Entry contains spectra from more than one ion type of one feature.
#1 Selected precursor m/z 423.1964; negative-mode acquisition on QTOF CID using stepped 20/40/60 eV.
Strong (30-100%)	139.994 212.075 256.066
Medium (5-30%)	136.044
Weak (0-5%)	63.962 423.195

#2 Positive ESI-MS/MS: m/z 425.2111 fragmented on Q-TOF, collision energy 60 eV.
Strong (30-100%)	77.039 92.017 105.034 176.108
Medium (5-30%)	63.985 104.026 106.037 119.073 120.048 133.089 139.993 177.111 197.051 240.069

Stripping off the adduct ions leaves 424.2037 from 423.1964 as [M-H]-, 424.2038 from 425.2111 as [M+H]+.
Molecular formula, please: C21H32N2O5S. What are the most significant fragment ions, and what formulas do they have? from the [M-H]- precursor, 256.066 C11H14NO4S-; 212.075 C10H14NO2S-; 139.994 C6H4O2S-; 136.044 C4H10NO2S-. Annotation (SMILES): CCN(CC)S(=O)(=O)c1ccc(C(=O)OCC(=O)NC2CCCC(C)C2C)cc1.
